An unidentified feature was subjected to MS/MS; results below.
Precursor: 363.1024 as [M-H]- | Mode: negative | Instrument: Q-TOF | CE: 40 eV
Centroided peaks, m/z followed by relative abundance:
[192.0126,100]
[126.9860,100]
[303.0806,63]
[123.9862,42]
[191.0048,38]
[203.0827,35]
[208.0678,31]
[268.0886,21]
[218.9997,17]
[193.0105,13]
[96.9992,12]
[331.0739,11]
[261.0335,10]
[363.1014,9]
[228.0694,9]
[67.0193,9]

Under [M-H]-, neutral M equals 363.1024 + 1.0073 = 364.1097 Da.
Accurate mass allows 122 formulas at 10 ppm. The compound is C17H20N2O5S (+1.1 ppm, 9 rings plus double bonds).
Observed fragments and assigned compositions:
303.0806 C15H15N2O3S-, loss of C2H4O2
268.0886 C12H16N2O3S-, loss of C5H3O2
208.0678 C10H12N2OS-, loss of C7H7O4
192.0126 C9H6NO2S-, loss of C8H13NO3
191.0048 C9H5NO2S-, loss of C8H14NO3
123.9862 C5H2NOS-, loss of C12H17NO4
96.9992 C4H3NS-, loss of C13H16NO5
Possible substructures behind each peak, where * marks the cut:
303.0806 *C(CC(C)C)NC(=O)c1ccc(NC(=O)c2ccco2)s1
268.0886 *Nc1ccc(C(=O)NC(CC(C)C)C(=O)OC)s1
208.0678 *Nc1ccc(C(=O)NC(*)CC(C)C)s1
192.0126 *c1ccc(NC(=O)c2ccco2)s1
Hence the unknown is COC(=O)C(CC(C)C)NC(=O)c1ccc(NC(=O)c2ccco2)s1, corresponding to C17H20N2O5S.
